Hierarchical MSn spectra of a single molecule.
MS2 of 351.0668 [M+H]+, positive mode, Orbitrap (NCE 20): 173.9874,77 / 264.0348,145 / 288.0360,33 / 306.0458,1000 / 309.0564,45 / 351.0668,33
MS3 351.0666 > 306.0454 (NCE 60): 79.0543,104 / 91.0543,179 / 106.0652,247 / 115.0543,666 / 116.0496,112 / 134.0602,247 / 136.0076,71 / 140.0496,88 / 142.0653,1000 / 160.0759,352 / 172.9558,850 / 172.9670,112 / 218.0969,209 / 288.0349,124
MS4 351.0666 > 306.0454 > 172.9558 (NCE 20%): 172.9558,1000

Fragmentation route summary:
C17H17Cl2N2O2+ -(CH3NO)-> C16H14Cl2NO+
{"formula": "C17H16Cl2N2O2", "class": "Carbonyl compounds", "smiles": "CC(=O)c1ccc(C)cc1NC(C(N)=O)c1c(Cl)cccc1Cl", "name": "loviride"}
